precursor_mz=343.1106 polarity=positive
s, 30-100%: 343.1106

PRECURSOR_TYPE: [M+H]+. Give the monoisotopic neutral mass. 342.1038. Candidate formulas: C18H18N2O3S (-1.4 ppm), C18H15F5O (-2.9 ppm), C19H19O4P (+3.6 ppm); 47 CHNOPSFCl formulas within 5 ppm. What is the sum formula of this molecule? C18H18N2O3S. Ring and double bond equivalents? 11. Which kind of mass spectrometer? Orbitrap ID-X. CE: 20% (normalized).
